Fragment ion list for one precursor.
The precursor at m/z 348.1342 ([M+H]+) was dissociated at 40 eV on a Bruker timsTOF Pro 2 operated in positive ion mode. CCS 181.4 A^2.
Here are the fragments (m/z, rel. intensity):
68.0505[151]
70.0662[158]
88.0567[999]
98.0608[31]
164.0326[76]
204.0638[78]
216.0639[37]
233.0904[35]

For [M+H]+ the neutral molecule weighs 348.1342 - 1.0073 = 347.1269.
Accurate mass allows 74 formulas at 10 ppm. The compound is C15H17F4N3O2 (+3.6 ppm, 7 rings plus double bonds).
Formulas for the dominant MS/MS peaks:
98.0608 C5H8NO+, loss of C10H10F4N2O
88.0567 C4H7FN+, loss of C11H11F3N2O2
70.0662 C4H8N+, loss of C11H10F4N2O2; pyrrolinium (proline/pyrrolidine immonium)
68.0505 C4H6N+, loss of C11H12F4N2O2
Substructure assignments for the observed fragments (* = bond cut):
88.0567 *C1CC(F)CN1
The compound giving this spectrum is 2-({1-[(2R,4S)-4-fluoropyrrolidine-2-carbonyl]pyrrolidin-3-yl}oxy)-5-(trifluoromethyl)pyridine, C15H17F4N3O2, SMILES C1C(F)CNC1C(=O)N1CCC(Oc2ccc(C(F)(F)F)cn2)C1.
Isomeric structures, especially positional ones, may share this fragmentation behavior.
